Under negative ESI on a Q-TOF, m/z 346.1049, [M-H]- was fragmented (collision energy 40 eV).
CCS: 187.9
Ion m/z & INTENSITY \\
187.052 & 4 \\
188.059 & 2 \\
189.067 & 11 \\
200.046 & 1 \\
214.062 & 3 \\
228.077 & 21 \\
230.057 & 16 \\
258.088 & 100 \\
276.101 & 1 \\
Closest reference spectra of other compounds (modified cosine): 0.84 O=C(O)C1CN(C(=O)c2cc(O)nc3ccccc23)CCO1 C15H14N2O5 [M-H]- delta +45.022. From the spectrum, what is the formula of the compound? C16H17N3O6. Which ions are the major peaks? 258.088 C13H12N3O3-, 230.057 C11H8N3O3-, 228.077 C12H10N3O2-. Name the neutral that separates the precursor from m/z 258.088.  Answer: C3H4O3. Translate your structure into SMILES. O=c1[nH]c2cc(C(=O)N3CCOC(C(=O)O)C3)ccc2c(=O)n1CC.
